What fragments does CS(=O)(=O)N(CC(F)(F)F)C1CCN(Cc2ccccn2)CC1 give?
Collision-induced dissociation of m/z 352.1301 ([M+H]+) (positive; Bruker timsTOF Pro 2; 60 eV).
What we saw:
82.0652:76 | 92.0495:313 | 93.0573:999 | 96.0807:80 | 121.0764:90 | 138.0529:84 | 151.0610:135 | 193.0954:328
Ion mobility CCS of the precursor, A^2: 174.6
